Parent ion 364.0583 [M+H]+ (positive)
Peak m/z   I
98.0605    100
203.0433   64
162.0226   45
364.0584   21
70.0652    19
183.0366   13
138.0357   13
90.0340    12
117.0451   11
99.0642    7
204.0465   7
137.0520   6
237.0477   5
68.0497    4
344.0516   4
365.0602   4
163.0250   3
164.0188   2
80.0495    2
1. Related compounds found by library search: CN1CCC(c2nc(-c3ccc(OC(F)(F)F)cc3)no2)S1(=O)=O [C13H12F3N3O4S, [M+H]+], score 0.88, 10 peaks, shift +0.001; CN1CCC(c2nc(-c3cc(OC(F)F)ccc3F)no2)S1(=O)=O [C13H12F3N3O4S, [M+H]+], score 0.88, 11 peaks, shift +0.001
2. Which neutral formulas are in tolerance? C16H6FN7O3 (-1.6 ppm), C13H12F3N3O4S (+2.6 ppm), C14H19FNO3PS2 (-4.9 ppm), C11H20F2NO4PS2 (-8.0 ppm); 136 CHNOPSFCl formulas within 10 ppm
3. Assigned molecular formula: C13H12F3N3O4S
4. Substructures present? sulfonamide; benzene ring; trifluoromethyl
5. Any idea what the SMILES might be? CN1CCC(c2nc(-c3ccccc3OC(F)(F)F)no2)S1(=O)=O
6. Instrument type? Bruker timsTOF Pro 2
7. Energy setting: stepped 20/40/60 eV
8. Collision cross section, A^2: 167.8
